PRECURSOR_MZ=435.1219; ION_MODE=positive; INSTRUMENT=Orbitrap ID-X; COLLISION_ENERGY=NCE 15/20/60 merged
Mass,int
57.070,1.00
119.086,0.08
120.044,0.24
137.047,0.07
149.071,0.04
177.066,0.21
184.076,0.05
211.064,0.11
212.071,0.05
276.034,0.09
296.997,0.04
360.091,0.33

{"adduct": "[M+H]+", "formula": "C20H22N2O7S", "name": "Sivelestat", "smiles": "C(C)(C)(C)C(=O)Oc1ccc(S(=O)(=O)Nc2ccccc2C(=O)NCC(=O)O)cc1"}
